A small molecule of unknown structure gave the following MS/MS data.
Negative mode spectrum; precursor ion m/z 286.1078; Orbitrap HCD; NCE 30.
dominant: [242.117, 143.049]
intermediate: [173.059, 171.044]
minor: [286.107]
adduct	[M-H]-
precursor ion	C16H16NO4-
fragments	242.117 C15H16NO2-; 171.044 C11H7O2-; 143.049 C10H7O-
neutral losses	CO2 (carbon dioxide) to 242.117
formula	C16H17NO4
smiles	CC(C)C(NC(=O)c1cc2ccccc2cc1O)C(=O)O
